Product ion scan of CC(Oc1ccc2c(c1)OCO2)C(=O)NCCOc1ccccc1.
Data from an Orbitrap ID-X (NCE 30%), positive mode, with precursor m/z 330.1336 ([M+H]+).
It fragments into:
msms:
- mz: 165.0547
  ab: 100
  ann: "C9H9O3+"
- mz: 120.0569
  ab: 45
  ann: "C8H8O+"
- mz: 236.0920
  ab: 44
  ann: "C12H14NO4+"
- mz: 99.0678
  ab: 38
  ann: "C5H9NO+"
- mz: 44.0495
  ab: 24
  ann: "C2H6N+"
- mz: 138.0914
  ab: 19
  ann: "C8H12NO+"
- mz: 135.0441
  ab: 17
  ann: "C8H7O2+"
- mz: 138.0312
  ab: 11
  ann: "C7H6O3+"
- mz: 98.0600
  ab: 11
  ann: "C5H8NO+"
- mz: 164.1071
  ab: 6
  ann: "C10H14NO+"
- mz: 72.0443
  ab: 6
  ann: "C3H6NO+"
- mz: 121.0647
  ab: 5
  ann: "C8H9O+"
- mz: 163.0390
  ab: 4
  ann: "C9H7O3+"
- mz: 193.1098
  ab: 4
  ann: "C11H15NO2+"
